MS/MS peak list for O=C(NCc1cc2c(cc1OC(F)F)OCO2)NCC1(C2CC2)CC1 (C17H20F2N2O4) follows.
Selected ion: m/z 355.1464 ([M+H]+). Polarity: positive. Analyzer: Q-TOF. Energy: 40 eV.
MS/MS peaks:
(201.036, 100) (C9H7F2O3+) / (178.050, 4) (C9H8NO3+) / (153.035, 28) (C8H6FO2+) / (151.040, 65) (C8H7O3+) / (135.044, 4) (C8H7O2+) / (112.112, 44) (C7H14N+) / (97.045, 4) / (95.086, 13) (C7H11+) / (85.040, 3) (C3H5N2O+) / (82.065, 3) (C5H8N+) / (77.038, 2) (C6H5+) / (70.065, 4) (C4H8N+) / (67.054, 3) (C5H7+)
